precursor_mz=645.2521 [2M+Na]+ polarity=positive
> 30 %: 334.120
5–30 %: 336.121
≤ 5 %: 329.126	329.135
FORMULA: C14H21N3O3S
INSTRUMENT: Bruker timsTOF Pro 2
COLLISION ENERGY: 20 eV
CCS: 246.3
